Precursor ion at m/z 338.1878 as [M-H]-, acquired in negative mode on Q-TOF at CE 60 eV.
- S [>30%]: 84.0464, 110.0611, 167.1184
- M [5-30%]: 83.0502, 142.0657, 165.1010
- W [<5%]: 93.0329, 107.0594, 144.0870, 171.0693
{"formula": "C20H25N3O2", "fragments": "167.1184 C9H15N2O-; 165.1010 C9H13N2O-; 142.0657 C10H8N-; 110.0611 C6H8NO-; 107.0594 C6H7N2-; 93.0329 C6H5O-; 84.0464 C4H6NO-; 83.0502 C5H7O-", "smiles": "Cc1cccc2c(CC(=O)N3CCC(NC(=O)C4CC4)CC3)c[nH]c12"}
